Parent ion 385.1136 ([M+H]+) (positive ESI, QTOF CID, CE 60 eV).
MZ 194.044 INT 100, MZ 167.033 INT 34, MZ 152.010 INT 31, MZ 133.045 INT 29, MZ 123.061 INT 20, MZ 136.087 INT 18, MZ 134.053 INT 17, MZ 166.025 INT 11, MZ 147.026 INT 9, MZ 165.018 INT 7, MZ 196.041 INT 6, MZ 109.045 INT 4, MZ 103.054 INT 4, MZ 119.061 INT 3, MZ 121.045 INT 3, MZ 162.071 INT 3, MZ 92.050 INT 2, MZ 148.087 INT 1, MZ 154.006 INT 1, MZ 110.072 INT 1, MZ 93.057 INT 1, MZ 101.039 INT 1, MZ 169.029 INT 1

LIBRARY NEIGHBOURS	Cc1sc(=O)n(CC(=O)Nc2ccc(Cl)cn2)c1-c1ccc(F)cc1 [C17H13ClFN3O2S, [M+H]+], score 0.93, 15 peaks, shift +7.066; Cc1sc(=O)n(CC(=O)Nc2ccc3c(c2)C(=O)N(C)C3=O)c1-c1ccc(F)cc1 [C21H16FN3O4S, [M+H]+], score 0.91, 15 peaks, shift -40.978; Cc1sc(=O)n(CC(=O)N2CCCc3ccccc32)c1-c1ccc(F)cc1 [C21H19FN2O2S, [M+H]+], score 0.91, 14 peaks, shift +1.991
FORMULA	C19H17FN4O2S
DIAGNOSTIC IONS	109.045 = fluorobenzyl
SMILES	Cc1sc(=O)n(CC(=O)Nc2ccc(C3CC3)nn2)c1-c1ccc(F)cc1
NAME	N-(6-cyclopropylpyridazin-3-yl)-2-[4-(4-fluorophenyl)-5-methyl-2-oxo-2,3-dihydro-1,3-thiazol-3-yl]acetamide
